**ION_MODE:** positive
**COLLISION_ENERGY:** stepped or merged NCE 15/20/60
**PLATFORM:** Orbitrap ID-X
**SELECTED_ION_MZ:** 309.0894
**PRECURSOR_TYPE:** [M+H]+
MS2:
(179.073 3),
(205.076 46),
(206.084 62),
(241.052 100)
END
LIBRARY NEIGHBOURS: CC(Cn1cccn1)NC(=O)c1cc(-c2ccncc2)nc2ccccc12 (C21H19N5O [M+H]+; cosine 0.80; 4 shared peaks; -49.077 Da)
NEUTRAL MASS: 308.0829
CANDIDATE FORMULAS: C17H13ClN4 (-2.4 ppm), C14H19ClF2OS (+2.6 ppm), C12H15F3N2O2S (+4.8 ppm); 33 CHNOPSFCl formulas within 5 ppm
FORMULA: C17H13ClN4
CLASS: Benzimidazoles
SMILES: Clc1cccc(C(c2ccc3nc[nH]c3c2)n2ccnc2)c1
NAME: Liarozole
